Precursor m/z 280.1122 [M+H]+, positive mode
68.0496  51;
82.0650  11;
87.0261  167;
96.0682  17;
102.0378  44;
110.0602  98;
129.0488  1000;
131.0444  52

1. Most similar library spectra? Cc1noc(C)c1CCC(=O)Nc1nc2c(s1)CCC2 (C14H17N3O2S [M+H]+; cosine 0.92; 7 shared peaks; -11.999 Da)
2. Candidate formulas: C13H17N3O2S (+2.8 ppm), C12H19ClFNO3 (+4.2 ppm), C6H17F3N5O2P (-8.1 ppm); 24 CHNOPSFCl formulas within 10 ppm
3. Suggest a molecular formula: C13H17N3O2S
4. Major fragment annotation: 129.0488 C5H9N2S+, 110.0602 C6H8NO+, 68.0496 C4H6N+
5. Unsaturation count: 7
6. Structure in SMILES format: c1(NC(=O)CCc2c(C)noc2C)nc(C)c(C)s1
7. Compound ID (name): 3-(3,5-dimethyl-1,2-oxazol-4-yl)-N-(4,5-dimethyl-1,3-thiazol-2-yl)propanamide
8. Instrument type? Bruker timsTOF Pro 2
9. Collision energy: 40 eV
10. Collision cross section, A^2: 160.9
